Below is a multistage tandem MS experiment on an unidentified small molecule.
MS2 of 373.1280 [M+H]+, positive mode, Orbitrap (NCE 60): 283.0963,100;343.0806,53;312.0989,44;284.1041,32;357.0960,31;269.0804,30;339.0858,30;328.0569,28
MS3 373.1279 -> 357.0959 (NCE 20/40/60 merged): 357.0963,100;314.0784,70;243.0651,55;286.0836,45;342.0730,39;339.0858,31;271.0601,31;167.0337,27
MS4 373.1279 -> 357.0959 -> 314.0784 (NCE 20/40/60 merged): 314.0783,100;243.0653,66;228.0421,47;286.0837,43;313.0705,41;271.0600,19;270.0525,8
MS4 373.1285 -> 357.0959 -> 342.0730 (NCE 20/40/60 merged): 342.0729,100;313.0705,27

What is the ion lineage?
C20H21O7+ -(CH4)-> C19H17O7+ -(C2H3O)-> C17H14O6+
C20H21O7+ -(CH4)-> C19H17O7+ -(CH3)-> C18H14O7+
1. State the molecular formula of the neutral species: C20H20O7
2. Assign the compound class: Phenylpropanoids and polyketides > Flavonoids
3. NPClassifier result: Shikimates and Phenylpropanoids / Flavonoids
4. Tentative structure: COc1cc(OC)c2c(=O)cc(-c3cc(OC)c(OC)c(OC)c3)oc2c1
5. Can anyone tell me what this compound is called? 5,7,3',4',5'-Pentamethoxyflavone
